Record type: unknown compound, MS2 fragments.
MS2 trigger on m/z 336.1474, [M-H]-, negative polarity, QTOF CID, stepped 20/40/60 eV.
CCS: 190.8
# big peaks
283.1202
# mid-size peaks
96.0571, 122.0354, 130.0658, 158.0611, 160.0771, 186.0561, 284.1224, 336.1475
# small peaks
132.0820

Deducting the [M-H]- adduct from the precursor gives 336.1474 + 1.0073 = 337.1547 Da.
Taking C18H19N5O2 from the 37 candidates at 10 ppm (+2.4 ppm error, RDBE 12).
Product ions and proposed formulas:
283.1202 C15H15N4O2-, loss of C3H3N
186.0561 C11H8NO2-, loss of C7H10N4
160.0771 C10H10NO-, loss of C8H8N4O
158.0611 C10H8NO-, loss of C8H10N4O
130.0658 C9H8N-, loss of C9H10N4O2
122.0354 C5H4N3O-, loss of C13H14N2O
96.0571 C4H6N3-, loss of C14H12N2O2
Structure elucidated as c1cccc2c1C(C(=O)Nc1cc(C)n(CCC#N)n1)CC(=O)N2C; its formula is C18H19N5O2.
